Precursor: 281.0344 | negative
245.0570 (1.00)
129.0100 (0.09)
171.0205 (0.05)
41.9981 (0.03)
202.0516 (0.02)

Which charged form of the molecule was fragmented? [M+Cl]-
Which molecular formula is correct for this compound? C9H11FN2O5
Annotate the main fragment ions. 245.0570 C9H10FN2O5-, 171.0205 C9H3N2O2-, 129.0100 C7HN2O-
Compound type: 5-deoxyribonucleosides
Structural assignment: CC1OC(n2cc(F)c(=O)[nH]c2=O)C(O)C1O
Compound: doxifluridine
Which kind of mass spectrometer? Orbitrap ID-X
CE: merged NCE 15/20/60
